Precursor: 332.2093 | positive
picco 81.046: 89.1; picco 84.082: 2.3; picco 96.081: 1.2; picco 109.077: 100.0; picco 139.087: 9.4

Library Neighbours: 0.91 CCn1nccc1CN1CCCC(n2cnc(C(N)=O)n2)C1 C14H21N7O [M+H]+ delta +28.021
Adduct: [M+H]+
Formula: C17H25N5O2
Rdbe: 8
Smiles: CCn1nccc1CN1CCCCC1c1nnc(C2CCCO2)o1
Instrument: Bruker timsTOF Pro 2
Collision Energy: 60 eV
Ccs: 173.7
